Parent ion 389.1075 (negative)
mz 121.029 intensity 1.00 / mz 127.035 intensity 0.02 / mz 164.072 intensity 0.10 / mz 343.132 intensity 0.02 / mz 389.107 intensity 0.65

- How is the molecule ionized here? [M-H]-
- Candidate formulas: C20H20ClFN2O3 (+0.3 ppm), C11H23ClN4O9 (-1.5 ppm), C18H19ClF4N2O (+6.6 ppm), C15H26ClF3N2S2 (-7.8 ppm); 158 CHNOPSFCl formulas within 10 ppm
- What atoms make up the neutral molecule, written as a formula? C20H20ClFN2O3
- Assigned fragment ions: 164.072 C9H10NO2-, 121.029 C7H5O2-
- What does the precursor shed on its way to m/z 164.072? C11H9ClFNO
- Moieties: phenol; urea; benzene ring; aryl fluoride; aryl chloride
- Resolved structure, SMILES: O=C(NCC1(c2ccc(F)cc2Cl)CC1)N1CCOc2cc(O)ccc2C1
- MS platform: Bruker timsTOF Pro 2
- Energy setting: 20/40/60 eV combined
- Collision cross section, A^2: 192.6
